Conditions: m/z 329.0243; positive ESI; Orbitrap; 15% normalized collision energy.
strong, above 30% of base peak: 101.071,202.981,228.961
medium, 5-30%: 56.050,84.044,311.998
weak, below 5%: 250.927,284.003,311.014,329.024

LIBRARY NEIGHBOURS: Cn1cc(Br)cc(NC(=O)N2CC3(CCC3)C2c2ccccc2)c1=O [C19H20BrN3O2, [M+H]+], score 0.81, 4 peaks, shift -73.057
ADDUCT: [M+H]+
NEUTRAL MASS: 328.0171
FORMULA: C11H13BrN4O3
FRAGMENTS: 228.961 C7H6BrN2O2+; 202.981 C6H8BrN2O+; 101.071 C4H9N2O+
SMILES: Cn1cc(Br)cc(NC(=O)NC2(C(N)=O)CC2)c1=O
NAME: 1-{[(5-bromo-1-methyl-2-oxo-1,2-dihydropyridin-3-yl)carbamoyl]amino}cyclopropane-1-carboxamide
